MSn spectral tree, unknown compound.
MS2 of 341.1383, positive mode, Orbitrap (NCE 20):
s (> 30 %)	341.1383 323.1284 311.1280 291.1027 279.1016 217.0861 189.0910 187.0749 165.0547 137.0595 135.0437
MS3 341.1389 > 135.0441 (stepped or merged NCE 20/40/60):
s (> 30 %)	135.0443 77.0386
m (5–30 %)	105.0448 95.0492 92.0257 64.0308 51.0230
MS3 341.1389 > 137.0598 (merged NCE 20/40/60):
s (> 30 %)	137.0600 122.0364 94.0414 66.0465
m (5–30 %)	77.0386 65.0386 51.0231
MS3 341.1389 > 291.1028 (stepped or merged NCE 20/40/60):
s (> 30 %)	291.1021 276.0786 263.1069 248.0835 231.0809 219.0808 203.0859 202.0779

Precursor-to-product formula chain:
C20H21O5+ -(C12H14O3)-> C8H7O2+
C20H21O5+ -(C12H12O3)-> C8H9O2+
C20H21O5+ -(CH6O2)-> C19H15O3+
Q: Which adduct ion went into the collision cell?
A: [M+H-H2O]+
Q: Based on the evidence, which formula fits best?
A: C20H22O6
Q: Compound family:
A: Fatty acid esters
Q: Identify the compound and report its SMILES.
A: C=C1C(=O)OC2C3C(C)=CC(=O)C3=C(C)C(OC(=O)C(C)=CC)C(O)C12
Q: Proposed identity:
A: Deoxypumilin
